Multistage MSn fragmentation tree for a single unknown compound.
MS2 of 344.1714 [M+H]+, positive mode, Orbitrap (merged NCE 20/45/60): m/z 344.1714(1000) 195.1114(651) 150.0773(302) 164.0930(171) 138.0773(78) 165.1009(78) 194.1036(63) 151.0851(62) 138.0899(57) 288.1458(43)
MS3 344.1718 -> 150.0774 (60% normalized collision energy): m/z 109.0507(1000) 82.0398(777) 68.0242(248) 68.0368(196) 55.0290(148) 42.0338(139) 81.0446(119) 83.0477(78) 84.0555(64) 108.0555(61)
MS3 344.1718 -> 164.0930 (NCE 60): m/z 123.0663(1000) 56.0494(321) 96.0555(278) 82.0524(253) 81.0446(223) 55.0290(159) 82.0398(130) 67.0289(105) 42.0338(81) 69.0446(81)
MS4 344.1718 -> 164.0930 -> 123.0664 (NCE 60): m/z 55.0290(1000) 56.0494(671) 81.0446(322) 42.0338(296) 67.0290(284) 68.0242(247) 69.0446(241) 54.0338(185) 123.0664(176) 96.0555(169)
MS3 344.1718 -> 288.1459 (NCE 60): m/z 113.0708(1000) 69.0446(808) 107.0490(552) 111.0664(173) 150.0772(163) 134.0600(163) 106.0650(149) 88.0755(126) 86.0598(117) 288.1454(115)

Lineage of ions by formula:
C17H22N5O3+ -(C11H14O3)-> C6H8N5+
C17H22N5O3+ -(C10H12O3)-> C7H10N5+ -(C2H3N)-> C5H7N4+
C17H22N5O3+ -(C3H4O)-> C14H18N5O2+
{"formula": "C17H21N5O3", "smiles": "c1cc(OCc2nc(N)nc(N3CCOCC3)n2)ccc1C(=O)CC"}
